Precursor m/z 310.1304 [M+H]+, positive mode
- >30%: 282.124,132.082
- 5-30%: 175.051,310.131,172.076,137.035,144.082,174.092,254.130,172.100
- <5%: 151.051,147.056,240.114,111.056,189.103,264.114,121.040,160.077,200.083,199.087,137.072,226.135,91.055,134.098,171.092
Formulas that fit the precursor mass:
C16H15N5O2 (+1.8 ppm), C7H18F3N5O5 (-9.3 ppm), C11H13F2N9 (-9.9 ppm); 32 CHNOPSFCl formulas within 10 ppm
What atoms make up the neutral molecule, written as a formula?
C16H15N5O2
The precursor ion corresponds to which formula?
C16H16N5O2+
In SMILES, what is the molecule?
Cc1ccc(-n2nnc(C(=O)Nc3ncccc3O)c2C)cc1
Name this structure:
N-(3-hydroxypyridin-2-yl)-5-methyl-1-(4-methylphenyl)-1H-1,2,3-triazole-4-carboxamide
Instrument:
Bruker timsTOF Pro 2
Energy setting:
20 eV
CCS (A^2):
177.3
